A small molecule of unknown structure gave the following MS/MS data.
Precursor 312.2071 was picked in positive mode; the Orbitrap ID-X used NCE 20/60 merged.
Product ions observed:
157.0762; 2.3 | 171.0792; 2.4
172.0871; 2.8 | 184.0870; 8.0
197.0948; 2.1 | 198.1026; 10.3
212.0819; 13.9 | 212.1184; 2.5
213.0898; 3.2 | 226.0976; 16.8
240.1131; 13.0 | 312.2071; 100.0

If [M+H]+ is correct, the neutral compound is 312.2071 - 1.0073 = 311.1998 Da.
Mass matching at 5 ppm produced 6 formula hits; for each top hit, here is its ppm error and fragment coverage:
C19H25N3O +0.2 ppm, 100%
C11H27ClFN7 -0.7 ppm, 57%
C9H23F2N9O +1.5 ppm, 80%
C11H29N5O3S +2.3 ppm, 17%
C14H25F4N3 +4.4 ppm, 6%
Looks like C19H25N3O is the answer: fragments fit, +0.2 ppm, RDBE 9.
Product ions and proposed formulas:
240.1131 C14H14N3O+, loss of C5H12
226.0976 C13H12N3O+, loss of C6H14
213.0898 C12H11N3O+, loss of C7H15
212.0819 C12H10N3O+, loss of C7H16
198.1026 C12H12N3+, loss of C7H14O
184.0870 C11H10N3+, loss of C8H16O
What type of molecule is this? Pyridines and derivatives / 3-pyridinecarbonitriles
Answer: C19H25N3O, CCCCCc1nc(N)c(C#N)c(-c2ccco2)c1CCCC
